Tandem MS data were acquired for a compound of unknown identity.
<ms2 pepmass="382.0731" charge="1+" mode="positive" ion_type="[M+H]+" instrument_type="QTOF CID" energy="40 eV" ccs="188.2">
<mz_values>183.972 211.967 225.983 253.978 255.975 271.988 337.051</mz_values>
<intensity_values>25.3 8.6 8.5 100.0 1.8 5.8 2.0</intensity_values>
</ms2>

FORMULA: C17H17Cl2N3O3
SMILES: Cc1oc(-c2ccc(Cl)c(Cl)c2)nc1C(=O)N1CCC(C)(C(N)=O)C1
NAME: 1-[2-(3,4-dichlorophenyl)-5-methyl-1,3-oxazole-4-carbonyl]-3-methylpyrrolidine-3-carboxamide
